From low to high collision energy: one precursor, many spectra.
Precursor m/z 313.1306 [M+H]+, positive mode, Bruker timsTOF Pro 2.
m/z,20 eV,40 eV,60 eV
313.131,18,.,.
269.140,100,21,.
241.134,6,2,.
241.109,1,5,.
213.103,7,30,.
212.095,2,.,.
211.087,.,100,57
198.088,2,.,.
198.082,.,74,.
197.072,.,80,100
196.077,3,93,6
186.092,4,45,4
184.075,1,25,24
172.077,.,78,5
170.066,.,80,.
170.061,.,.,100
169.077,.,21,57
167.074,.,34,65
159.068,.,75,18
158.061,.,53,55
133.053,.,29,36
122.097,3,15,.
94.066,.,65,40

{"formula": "C16H16N4O3", "smiles": "CCn1nnc(C)c1C=C(CC(=O)O)c1nc2ccccc2o1"}
